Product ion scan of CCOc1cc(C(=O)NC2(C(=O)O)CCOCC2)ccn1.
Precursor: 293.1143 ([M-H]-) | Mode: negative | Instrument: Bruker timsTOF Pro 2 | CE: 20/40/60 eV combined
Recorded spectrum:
high (above 30% of base peak): [93.0226 [C5H3NO-]	122.0614 [C7H8NO-]	249.1242 [C13H17N2O3-]	293.1143 [C14H17N2O5-]]
low (below 5%): [219.1128 [C12H15N2O2-]]
Ion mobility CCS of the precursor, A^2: 174.6
